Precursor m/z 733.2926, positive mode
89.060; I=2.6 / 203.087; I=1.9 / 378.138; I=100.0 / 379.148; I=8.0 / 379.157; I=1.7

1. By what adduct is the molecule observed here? [2M+Na]+
2. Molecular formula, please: C17H20F3N3O2
3. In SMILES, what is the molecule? O=C1CCCC(C(=O)N2CCN(c3ccc(C(F)(F)F)cc3)CC2)N1
4. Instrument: Bruker timsTOF Pro 2
5. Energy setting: 60 eV
6. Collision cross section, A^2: 280.6
